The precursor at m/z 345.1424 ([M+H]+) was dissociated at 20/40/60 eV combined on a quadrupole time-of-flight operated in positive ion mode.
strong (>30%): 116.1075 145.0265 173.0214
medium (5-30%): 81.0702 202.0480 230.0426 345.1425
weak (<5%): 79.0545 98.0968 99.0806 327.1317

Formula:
C16H19F3N2O3
Major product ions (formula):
173.0214 C8H4F3O+; 145.0265 C7H4F3+; 116.1075 C6H14NO+
Report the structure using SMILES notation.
O=C(CNC(=O)c1ccc(C(F)(F)F)cc1)NCCC1CCCO1
